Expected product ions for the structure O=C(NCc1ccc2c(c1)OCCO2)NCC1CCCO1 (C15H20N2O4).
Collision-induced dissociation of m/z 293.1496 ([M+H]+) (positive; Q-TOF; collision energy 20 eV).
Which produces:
85.065[15]
102.092[100]
149.060[28]
293.150[8]
Collision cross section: 167.6
